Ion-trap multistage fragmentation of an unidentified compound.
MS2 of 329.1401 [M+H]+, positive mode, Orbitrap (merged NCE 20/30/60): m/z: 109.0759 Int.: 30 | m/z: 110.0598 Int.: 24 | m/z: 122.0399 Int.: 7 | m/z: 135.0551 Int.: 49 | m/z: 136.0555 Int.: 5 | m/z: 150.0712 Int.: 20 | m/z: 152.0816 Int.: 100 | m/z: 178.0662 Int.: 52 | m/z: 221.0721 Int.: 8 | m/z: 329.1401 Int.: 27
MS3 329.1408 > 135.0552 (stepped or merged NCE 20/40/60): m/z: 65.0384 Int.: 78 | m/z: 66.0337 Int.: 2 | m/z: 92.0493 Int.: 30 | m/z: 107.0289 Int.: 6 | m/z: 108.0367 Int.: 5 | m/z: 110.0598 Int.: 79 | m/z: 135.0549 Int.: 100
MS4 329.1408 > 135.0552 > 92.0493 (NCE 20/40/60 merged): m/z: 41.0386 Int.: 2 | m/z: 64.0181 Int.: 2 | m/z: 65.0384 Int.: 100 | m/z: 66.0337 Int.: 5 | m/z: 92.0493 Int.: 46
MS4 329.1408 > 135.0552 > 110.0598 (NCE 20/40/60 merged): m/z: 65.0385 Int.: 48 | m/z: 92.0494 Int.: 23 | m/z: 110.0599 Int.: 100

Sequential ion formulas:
C17H18FN4O2+ -(C10H11FN2O)-> C7H7N2O+ -(CHNO)-> C6H6N+
FORMULA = C17H17FN4O2
SMILES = Cc1cccnc1NC(=O)NC1CC(=O)N(c2cccc(F)c2)C1
